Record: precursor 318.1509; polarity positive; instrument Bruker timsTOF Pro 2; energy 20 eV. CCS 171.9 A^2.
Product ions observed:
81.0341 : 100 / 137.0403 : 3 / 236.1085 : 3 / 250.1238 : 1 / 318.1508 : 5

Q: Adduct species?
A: [M+H]+
Q: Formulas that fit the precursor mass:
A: C11H26ClFN3O2P (+0.3 ppm), C18H20FNO3 (+2.8 ppm), C8H21F2N7O2S (-2.9 ppm), C11H23N7S2 (-6.3 ppm), C15H24FNO3S (-7.8 ppm); 37 CHNOPSFCl formulas within 10 ppm
Q: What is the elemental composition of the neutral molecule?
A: C18H20FNO3
Q: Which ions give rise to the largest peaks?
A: 236.1085 C13H15FNO2+
Q: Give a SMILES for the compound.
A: Cc1ccc(C(=O)N(Cc2ccco2)CC2CCCO2)cc1F
Q: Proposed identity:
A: 3-fluoro-N-[(furan-2-yl)methyl]-4-methyl-N-[(oxolan-2-yl)methyl]benzamide
